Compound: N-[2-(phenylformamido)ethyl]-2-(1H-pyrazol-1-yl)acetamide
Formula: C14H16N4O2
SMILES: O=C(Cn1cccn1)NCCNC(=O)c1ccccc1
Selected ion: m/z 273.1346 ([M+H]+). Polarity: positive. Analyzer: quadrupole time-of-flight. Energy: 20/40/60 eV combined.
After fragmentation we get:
strong (>30%): 77.040 [C6H5+] 105.035 [C7H5O+] 151.099 [C7H11N4+]
medium (5-30%): 148.077 [C9H10NO+] 152.083 [C7H10N3O+] 165.103 [C9H13N2O+] 255.125 [C14H15N4O+] 273.135 [C14H17N4O2+]
